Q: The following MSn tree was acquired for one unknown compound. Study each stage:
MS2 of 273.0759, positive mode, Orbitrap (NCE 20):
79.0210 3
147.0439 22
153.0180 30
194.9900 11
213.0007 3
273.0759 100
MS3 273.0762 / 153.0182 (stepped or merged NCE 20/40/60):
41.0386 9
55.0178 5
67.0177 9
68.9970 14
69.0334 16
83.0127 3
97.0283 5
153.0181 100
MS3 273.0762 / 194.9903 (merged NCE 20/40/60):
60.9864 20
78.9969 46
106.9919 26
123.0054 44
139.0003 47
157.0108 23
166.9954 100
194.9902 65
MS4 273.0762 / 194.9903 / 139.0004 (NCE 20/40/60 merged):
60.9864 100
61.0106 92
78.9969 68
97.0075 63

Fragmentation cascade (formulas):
C15H13O5+, minus C8H8O gives C7H5O4+
Question: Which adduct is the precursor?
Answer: [M+H]+
Question: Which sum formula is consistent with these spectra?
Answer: C15H12O5
Question: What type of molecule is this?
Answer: Linear 1,3-diarylpropanoids
Question: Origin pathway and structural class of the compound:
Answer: Shikimates and Phenylpropanoids / Flavonoids / Chalcones
Question: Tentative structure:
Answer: O=C(C=Cc1ccc(O)cc1)c1c(O)cc(O)cc1O
Question: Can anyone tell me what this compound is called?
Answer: naringenin chalcone
Question: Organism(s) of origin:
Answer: Streptomyces venezuelae, Salvia xalapensis, Salvia leucantha, Populus tristis and others
